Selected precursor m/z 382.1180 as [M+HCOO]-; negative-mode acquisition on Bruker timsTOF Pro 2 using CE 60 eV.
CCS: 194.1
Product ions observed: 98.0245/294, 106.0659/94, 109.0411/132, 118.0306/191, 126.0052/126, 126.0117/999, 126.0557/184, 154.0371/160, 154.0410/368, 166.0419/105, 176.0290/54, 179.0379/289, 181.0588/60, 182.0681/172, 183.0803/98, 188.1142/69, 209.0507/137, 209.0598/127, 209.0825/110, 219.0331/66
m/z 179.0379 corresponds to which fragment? C9H8ClN2-. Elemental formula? C16H20ClN3O3. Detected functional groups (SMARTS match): lactam, alcohol, urea, benzene ring, aryl chloride. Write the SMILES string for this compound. O=C(NC1CCN(c2cccc(Cl)c2)C1=O)NC1(CO)CCC1.
